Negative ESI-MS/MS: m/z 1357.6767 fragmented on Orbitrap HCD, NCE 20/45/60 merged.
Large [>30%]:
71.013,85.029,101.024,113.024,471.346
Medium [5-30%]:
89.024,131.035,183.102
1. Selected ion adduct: [M-H]-
2. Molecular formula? C67H106O28
3. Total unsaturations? 15
4. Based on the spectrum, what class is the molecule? Prenol lipids / Terpene glycosides
5. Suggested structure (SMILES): C=CC(C)(O)CCC=C(C)C(=O)OC1CC2(C(=O)O)CCC3(C)C(=CCC4C5(C)CCC(OC6OC(COC7OCC(O)C(O)C7O)C(O)C(OC7OCC(O)C(O)C7O)C6OC6OC(CO)C(O)C(O)C6OC6OCC(O)C(O)C6O)C(C)(C)C5CCC43C)C2CC1(C)C
